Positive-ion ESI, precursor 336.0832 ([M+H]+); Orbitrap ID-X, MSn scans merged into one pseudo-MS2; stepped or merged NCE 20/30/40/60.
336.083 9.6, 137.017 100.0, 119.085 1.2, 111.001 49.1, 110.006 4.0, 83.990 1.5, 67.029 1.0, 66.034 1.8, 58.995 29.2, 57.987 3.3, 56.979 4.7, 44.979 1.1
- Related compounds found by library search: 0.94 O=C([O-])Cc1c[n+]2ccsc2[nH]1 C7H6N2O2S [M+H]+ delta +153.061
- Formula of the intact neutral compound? C15H17N3O2S2
- Fragment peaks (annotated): 137.017 C6H5N2S+
- Assigned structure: Cc1cc(C)c(S(=O)(=O)NCc2cn3ccsc3n2)c(C)c1
- Compound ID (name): N-({imidazo[2,1-b][1,3]thiazol-6-yl}methyl)-2,4,6-trimethylbenzene-1-sulfonamide
